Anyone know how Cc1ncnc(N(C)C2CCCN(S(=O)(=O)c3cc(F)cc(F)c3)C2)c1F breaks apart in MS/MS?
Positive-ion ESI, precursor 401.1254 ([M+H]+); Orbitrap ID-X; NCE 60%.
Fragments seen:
peak 55.0543 I=26, peak 82.0652 I=24, peak 83.0730 I=48, peak 111.0242 I=12, peak 131.0305 I=42, peak 132.9920 I=8, peak 140.0621 I=10, peak 141.0261 I=94, peak 142.0778 I=46, peak 176.9820 I=100, peak 206.0086 I=16, peak 260.0554 I=16.
